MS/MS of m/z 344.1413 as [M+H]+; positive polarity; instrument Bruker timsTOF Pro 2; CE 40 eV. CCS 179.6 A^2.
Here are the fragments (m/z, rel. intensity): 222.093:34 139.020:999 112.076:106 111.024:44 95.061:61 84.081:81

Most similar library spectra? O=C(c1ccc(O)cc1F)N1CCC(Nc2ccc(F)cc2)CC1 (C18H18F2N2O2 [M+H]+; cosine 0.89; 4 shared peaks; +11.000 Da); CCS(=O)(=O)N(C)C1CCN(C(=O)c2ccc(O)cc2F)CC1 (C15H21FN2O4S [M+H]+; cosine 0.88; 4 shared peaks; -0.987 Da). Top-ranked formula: C18H18FN3O3. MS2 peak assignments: 139.020 C7H4FO2+; 112.076 C6H10NO+; 84.081 C5H10N+. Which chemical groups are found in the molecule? amide, phenol, benzene ring, pyridine, piperidine, aryl fluoride. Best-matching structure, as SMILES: O=C(Nc1ccccn1)C1CCCN(C(=O)c2ccc(O)c(F)c2)C1.
